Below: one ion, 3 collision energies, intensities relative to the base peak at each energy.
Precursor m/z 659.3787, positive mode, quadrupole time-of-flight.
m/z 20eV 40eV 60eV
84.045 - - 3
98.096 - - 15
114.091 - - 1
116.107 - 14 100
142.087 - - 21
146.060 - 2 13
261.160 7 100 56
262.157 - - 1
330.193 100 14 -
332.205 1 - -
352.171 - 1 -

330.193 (C17H24N5O2+) dominates at low energy and 116.107 (C6H14NO+) at high energy.
- Which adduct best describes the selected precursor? [2M+H]+
- Predicted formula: C17H23N5O2
- Library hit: 2,6-dimethyl-N-({4-[(1H-1,2,4-triazol-1-yl)methyl]phenyl}methyl)morpholine-4-carboxamide
- Resolved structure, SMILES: CC1CN(C(=O)NCc2ccc(Cn3cncn3)cc2)CC(C)O1
